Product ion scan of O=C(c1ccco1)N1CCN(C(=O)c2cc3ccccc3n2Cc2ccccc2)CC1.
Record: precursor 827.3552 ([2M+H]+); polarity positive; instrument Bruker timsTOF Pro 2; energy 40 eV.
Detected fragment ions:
m/e | Abund [%]
---: | ---:
139.049 | 3
164.070 | 2
181.098 | 7
207.076 | 19
234.092 | 100
